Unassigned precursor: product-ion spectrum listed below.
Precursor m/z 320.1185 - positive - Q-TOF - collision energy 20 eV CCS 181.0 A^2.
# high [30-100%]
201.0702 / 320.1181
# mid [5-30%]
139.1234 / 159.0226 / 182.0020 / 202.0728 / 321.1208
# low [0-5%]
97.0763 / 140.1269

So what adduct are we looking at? [M+H]+. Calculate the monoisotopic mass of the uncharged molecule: 319.1103. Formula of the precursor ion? C14H18N5O2S+. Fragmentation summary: 201.0702 C8H13N2O2S+, 182.0020 C6H4N3O2S+, 139.1234 C8H15N2+. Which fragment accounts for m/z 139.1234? C8H15N2+. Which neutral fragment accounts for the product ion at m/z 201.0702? C6H5N3. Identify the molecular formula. C14H17N5O2S. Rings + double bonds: 9. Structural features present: nitrile, sulfonamide, pyridine, pyrazole. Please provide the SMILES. Cc1nn(C(C)C)c(C)c1S(=O)(=O)Nc1ccnc(C#N)c1.
